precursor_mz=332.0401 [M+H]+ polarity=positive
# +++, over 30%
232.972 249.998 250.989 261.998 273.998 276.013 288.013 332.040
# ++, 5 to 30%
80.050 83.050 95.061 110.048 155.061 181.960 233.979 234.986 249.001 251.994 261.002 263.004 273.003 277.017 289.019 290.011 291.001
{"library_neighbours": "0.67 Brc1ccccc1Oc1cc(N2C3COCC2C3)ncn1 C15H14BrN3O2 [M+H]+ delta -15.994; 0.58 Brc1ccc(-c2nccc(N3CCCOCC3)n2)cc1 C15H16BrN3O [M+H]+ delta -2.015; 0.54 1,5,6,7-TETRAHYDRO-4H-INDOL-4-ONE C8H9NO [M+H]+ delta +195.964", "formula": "C15H14BrN3O", "precursor_ion": "C15H15BrN3O+", "rdbe": "10", "groups": "benzene ring; morpholine; pyrimidine; aryl bromide", "smiles": "c1cc(Br)ccc1-c1nccc(N2C3COCC2C3)n1", "name": "6-[2-(4-bromophenyl)pyrimidin-4-yl]-3-oxa-6-azabicyclo[3.1.1]heptane", "instrument": "Bruker timsTOF Pro 2", "collision_energy": "40 eV", "ccs": "169.7"}
